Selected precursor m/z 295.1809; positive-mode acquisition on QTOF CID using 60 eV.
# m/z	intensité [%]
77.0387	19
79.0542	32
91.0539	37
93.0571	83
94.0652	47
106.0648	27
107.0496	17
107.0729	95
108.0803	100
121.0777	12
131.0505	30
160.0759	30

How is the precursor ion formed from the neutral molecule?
[M+H]+
Anyone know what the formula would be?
C19H22N2O
Which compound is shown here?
N-[(5-methylpyridin-3-yl)methyl]-3,4-dihydrospiro[1-benzopyran-2,1'-cyclobutan]-4-amine
Suggested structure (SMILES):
Cc1cncc(CNC2CC3(CCC3)Oc3ccccc32)c1
